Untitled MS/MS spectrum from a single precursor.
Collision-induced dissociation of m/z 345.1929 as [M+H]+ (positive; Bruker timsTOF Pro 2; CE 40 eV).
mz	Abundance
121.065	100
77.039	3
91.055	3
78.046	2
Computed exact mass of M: 344.1848. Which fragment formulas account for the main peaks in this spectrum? 121.065 C8H9O+. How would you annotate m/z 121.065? C8H9O+. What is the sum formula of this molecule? C18H24N4O3. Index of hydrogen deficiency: 9. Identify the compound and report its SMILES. O(C)c1ccc(Cn2ccc(NC(=O)N3CC(O)C(C)(C)C3)n2)cc1.
